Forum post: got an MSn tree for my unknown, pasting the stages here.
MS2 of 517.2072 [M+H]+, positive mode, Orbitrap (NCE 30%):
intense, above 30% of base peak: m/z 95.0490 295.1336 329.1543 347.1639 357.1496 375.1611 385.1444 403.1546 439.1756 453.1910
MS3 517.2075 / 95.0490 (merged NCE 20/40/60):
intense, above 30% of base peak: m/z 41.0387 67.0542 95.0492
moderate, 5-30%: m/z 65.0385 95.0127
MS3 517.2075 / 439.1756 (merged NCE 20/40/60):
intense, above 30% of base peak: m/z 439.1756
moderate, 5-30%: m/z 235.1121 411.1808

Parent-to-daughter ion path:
C27H33O10+, minus C21H26O9 gives C6H7O+
C27H33O10+, minus C2H6O3 gives C25H27O7+
formula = C27H32O10
class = Lipids and lipid-like molecules > Fatty Acyls > Eicosanoids
np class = Terpenoids; Triterpenoids
smiles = COC(=O)C(O)C1C2(C)CC3(O)C(C(=O)C2O)C24OC25CC(=O)OC(c2ccoc2)C5(C)CCC4C13C
main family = Meliaceae
